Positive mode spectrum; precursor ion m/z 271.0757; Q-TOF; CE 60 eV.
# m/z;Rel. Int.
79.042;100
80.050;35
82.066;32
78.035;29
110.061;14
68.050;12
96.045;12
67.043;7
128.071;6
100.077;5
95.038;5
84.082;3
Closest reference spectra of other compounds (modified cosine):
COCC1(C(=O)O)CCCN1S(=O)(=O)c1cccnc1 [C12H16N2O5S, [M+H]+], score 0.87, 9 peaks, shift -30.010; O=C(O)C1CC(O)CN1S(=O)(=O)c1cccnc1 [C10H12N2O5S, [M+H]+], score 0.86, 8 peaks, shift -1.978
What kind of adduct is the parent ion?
[M+H]+
Candidate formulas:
C12H10N6S (-1.3 ppm), C13H16Cl2N2 (-2.3 ppm), C11H14N2O4S (+3.7 ppm), C14H10F4O (+6.1 ppm); 35 CHNOPSFCl formulas within 10 ppm
Elemental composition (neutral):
C11H14N2O4S
Assign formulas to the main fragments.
110.061 C6H8NO+, 96.045 C5H6NO+, 82.066 C5H8N+, 80.050 C5H6N+, 79.042 C5H5N+, 78.035 C5H4N+, 68.050 C4H6N+, 67.043 C4H5N+
Substructures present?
carboxylic acid, sulfonamide, pyridine, piperidine
Elucidated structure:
O=C(O)C1CCCN(S(=O)(=O)c2cccnc2)C1
